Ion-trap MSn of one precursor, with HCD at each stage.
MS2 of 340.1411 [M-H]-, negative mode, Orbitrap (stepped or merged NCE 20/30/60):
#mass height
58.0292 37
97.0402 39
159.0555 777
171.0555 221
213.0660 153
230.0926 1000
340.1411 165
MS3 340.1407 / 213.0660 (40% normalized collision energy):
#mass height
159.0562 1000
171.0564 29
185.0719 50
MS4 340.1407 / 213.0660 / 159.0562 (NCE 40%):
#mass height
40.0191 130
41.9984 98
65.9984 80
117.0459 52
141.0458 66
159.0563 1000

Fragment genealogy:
C17H18N5O3-, minus C5H9N3O gives C12H9N2O2-, minus C3H2O gives C9H7N2O-
{"formula": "C17H19N5O3", "smiles": "Cc1noc(CCNC(=O)CCCc2nc(=O)c3ccccc3[nH]2)n1"}
